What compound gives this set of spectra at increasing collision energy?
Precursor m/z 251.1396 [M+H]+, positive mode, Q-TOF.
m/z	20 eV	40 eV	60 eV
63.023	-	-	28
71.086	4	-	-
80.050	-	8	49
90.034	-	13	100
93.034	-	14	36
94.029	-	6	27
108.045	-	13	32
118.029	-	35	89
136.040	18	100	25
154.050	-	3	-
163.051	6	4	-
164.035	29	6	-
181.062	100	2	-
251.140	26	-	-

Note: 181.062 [C8H9N2O3+] is the top peak at low CE, replaced by 90.034 [C6H4N+] once the energy is high.
What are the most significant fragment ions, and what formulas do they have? 181.062 C8H9N2O3+, 164.035 C8H6NO3+, 136.040 C7H6NO2+, 118.029 C7H4NO+, 108.045 C6H6NO+, 94.029 C5H4NO+, 90.034 C6H4N+, 80.050 C5H6N+. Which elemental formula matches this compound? C13H18N2O3. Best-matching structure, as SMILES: Cc1nc(C(=O)NC(C)C(C)C)ccc1C(=O)O.
